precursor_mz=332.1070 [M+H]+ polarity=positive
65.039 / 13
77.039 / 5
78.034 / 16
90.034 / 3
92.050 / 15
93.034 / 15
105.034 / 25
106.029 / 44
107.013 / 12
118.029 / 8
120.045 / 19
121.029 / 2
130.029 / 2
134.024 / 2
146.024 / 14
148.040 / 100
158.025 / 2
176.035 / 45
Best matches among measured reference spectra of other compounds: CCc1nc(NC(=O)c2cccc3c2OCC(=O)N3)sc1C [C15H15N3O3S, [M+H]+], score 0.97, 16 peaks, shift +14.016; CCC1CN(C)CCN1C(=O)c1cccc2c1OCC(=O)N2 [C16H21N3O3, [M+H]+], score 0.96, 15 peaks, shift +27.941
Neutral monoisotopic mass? 331.0991
Formula: C16H17N3O3S
Diagnostic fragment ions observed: 105.034 = benzoyl; 77.039 = phenyl
What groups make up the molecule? amide; lactam; benzene ring; thiazole
Structure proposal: CC(C)(C)c1csc(NC(=O)c2cccc3c2OCC(=O)N3)n1
Compound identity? N-(4-tert-butyl-1,3-thiazol-2-yl)-3-oxo-3,4-dihydro-2H-1,4-benzoxazine-8-carboxamide
Instrument: Bruker timsTOF Pro 2
Energy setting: 60 eV
CCS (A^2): 179.5
